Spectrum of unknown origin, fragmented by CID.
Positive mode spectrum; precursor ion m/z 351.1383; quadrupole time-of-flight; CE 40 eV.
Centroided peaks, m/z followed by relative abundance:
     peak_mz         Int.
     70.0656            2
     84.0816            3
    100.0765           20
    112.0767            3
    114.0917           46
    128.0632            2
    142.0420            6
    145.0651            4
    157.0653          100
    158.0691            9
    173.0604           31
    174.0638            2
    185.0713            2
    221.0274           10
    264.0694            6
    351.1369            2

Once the [M+H]+ adduct is accounted for, M = 351.1383 - 1.0073 = 350.1310 Da.
There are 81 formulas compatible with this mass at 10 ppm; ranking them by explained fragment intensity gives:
C17H22N2O4S +2.8 ppm, 100%
C12H17F3N6O3 -1.1 ppm, 93%
C13H21F2N4O3P -2.6 ppm, 93%
C17H20ClFN4O +0.2 ppm, 92%
C15H16F2N6O2 +2.1 ppm, 92%
On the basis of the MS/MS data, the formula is C17H22N2O4S (+2.8 ppm; 8 rings and double bonds).
Diagnostic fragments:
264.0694 C13H14NO3S+, loss of morpholine (C4H9NO)
221.0274 C11H9O3S+, loss of C6H14N2O
157.0653 C11H9O+, loss of C6H14N2O3S
145.0651 C10H9O+, loss of C7H14N2O3S
142.0420 C10H6O+, loss of C7H17N2O3S
114.0917 C6H12NO+, loss of C11H11NO3S
100.0765 C5H10NO+, loss of C12H13NO3S; methylene-morpholinium
84.0816 C5H10N+, loss of C12H13NO4S
Cleaved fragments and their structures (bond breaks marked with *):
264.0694 *CCNS(=O)(=O)c1ccc2cc(OC)ccc2c1
221.0274 *S(=O)(=O)c1ccc2cc(OC)ccc2c1
157.0653 *c1ccc2cc(OC)ccc2c1
145.0651 *Oc1ccc2cc(*)ccc2c1
It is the C17H22N2O4S compound drawn as COc1ccc2cc(S(=O)(=O)NCCN3CCOCC3)ccc2c1.
